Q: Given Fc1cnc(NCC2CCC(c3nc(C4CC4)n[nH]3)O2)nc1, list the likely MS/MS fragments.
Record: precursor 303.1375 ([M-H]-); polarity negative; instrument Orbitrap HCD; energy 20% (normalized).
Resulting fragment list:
strong (>30%): 303.1376 [C14H16FN6O-] 148.0876 [C8H10N3-]
weak (<5%): 285.1272 [C14H14FN6-] 112.0312 [C4H3FN3-]
